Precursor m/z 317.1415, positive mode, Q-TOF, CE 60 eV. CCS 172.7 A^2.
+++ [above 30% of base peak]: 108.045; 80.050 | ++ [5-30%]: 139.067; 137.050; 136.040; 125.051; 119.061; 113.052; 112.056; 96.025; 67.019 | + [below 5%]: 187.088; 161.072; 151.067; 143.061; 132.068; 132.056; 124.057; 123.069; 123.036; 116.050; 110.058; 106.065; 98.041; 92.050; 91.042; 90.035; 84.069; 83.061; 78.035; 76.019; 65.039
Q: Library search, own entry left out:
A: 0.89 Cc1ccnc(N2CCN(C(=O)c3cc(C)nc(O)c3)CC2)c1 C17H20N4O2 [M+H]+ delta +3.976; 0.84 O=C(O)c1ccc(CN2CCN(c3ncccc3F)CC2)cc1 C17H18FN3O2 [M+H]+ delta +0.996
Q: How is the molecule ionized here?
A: [M+H]+
Q: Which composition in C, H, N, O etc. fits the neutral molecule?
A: C16H17FN4O2
Q: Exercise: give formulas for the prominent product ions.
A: 139.067 C7H8FN2+; 108.045 C6H6NO+; 96.025 C5H3FN+
Q: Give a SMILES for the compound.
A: Cc1cc(C(=O)N2CCN(c3ncccc3F)CC2)cc(O)n1
